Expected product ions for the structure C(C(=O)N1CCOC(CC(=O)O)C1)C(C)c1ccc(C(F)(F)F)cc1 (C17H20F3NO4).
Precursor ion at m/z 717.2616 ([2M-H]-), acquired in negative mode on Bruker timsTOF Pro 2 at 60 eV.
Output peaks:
mz,intensity,formula
144.066,17,C6H10NO3-
167.068,2,C10H9F2-
213.053,4,C11H8F3O-
231.064,100,
274.105,3,C13H15F3NO2-
314.137,2,C16H19F3NO2-
358.127,24,C17H19F3NO4-
